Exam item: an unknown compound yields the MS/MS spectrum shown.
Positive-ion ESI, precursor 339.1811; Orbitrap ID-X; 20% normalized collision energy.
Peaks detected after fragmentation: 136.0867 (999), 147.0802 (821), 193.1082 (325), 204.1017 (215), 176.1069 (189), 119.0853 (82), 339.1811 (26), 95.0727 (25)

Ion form [M+H]+; neutral M computed as 339.1811 - 1.0073 = 338.1738.
For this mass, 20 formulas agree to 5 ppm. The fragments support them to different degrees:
C14H23ClN8 +1.2 ppm, 92%
C19H22N4O2 -1.3 ppm, 100%
C16H23FN4O3 -4.7 ppm, 100%
Tie-break: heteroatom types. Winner C19H22N4O2 (-1.3 ppm, RDBE 11); runner-up C16H23FN4O3 needs more element kinds.
Major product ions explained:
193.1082 C9H13N4O+, loss of C10H10O
176.1069 C11H14NO+, loss of C8H9N3O
147.0802 C10H11O+, loss of C9H12N4O
136.0867 C7H10N3+, loss of C12H13NO2
119.0853 C9H11+, loss of C10H12N4O2
Hence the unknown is CCn1cccc1-c1noc(CNC(=O)CCc2cccc(C)c2)n1, corresponding to C19H22N4O2.
